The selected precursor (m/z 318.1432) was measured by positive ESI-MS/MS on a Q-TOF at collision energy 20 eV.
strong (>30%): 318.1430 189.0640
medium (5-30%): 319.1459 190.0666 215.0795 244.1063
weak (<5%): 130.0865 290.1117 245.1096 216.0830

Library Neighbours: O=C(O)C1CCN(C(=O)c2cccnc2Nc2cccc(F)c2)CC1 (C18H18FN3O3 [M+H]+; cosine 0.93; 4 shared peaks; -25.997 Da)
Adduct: [M+H]+
Neutral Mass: 317.1351
Formula: C14H18F3N3O2
Fragments: 244.1063 C11H13F3N3+; 215.0795 C10H10F3N2+; 189.0640 C8H8F3N2+
Smiles: N1(CC(=O)OCC)CCN(c2ccc(C(F)(F)F)cn2)CC1
